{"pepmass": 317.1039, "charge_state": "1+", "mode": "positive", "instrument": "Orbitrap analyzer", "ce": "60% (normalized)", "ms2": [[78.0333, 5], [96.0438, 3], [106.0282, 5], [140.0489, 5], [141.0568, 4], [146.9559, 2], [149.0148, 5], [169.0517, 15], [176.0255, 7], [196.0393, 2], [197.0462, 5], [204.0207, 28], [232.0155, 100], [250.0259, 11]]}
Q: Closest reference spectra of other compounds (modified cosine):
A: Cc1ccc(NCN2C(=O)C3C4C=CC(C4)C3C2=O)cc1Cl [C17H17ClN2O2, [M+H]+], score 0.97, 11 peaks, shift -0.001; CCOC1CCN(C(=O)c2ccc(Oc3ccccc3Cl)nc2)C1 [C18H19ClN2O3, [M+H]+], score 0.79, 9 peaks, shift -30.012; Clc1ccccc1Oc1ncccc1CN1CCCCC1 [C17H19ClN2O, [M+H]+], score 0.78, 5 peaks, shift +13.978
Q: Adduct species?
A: [M+H]+
Q: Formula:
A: C17H17ClN2O2
Q: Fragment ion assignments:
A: 232.0155 C12H7ClNO2+, 204.0207 C11H7ClNO+, 176.0255 C10H7ClN+
Q: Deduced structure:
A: O=C(c1cccnc1Oc1ccccc1Cl)N1CCCCC1
